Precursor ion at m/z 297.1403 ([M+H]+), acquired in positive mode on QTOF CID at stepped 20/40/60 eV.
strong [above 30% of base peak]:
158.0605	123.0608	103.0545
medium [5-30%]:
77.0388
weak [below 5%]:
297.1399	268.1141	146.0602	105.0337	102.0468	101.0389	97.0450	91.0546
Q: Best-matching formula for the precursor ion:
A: C18H18FN2O+
Q: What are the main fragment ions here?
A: 158.0605 C10H8NO+; 123.0608 C8H8F+; 103.0545 C8H7+
Q: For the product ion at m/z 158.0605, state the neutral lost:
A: C8H10FN
Q: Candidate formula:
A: C18H17FN2O
Q: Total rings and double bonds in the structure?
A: 11
Q: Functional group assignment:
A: secondary amine, benzene ring, aryl fluoride
Q: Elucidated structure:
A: Cc1cc(CNCc2ncc(-c3ccccc3)o2)ccc1F
